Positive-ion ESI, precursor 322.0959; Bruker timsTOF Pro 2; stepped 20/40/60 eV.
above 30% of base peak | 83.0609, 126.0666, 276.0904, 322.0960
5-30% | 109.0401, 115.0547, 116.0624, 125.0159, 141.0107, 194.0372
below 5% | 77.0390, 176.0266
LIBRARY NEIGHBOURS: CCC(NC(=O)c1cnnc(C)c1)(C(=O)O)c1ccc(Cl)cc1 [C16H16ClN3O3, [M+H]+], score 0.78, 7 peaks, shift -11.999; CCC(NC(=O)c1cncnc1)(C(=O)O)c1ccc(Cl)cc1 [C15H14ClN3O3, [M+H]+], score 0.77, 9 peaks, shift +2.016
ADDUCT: [M+H]+
CANDIDATE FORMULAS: C7H18Cl2FN7O2 (+1.0 ppm), C15H16ClN3O3 (+1.9 ppm), C11H14F3N5OS (+4.7 ppm), C9H14F2N7O2P (-8.9 ppm); 66 CHNOPSFCl formulas within 10 ppm
FORMULA: C15H16ClN3O3
PRECURSOR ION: C15H17ClN3O3+
FRAGMENTS: 276.0904 C14H15ClN3O+, 194.0372 C10H9ClNO+, 141.0107 C7H6ClO+, 126.0666 C5H8N3O+, 125.0159 C7H6Cl+, 116.0624 C9H8+, 109.0401 C5H5N2O+, 83.0609 C4H7N2+
NEUTRAL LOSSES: CH2O2 (formic acid (or H2O + CO)) to 276.0904
DIAGNOSTIC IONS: 125.0159 = chlorobenzyl; 77.0390 = phenyl
SMILES: CCC(NC(=O)c1ccnn1C)(C(=O)O)c1ccc(Cl)cc1
NAME: 2-(4-chlorophenyl)-2-[(1-methyl-1H-pyrazol-5-yl)formamido]butanoic acid
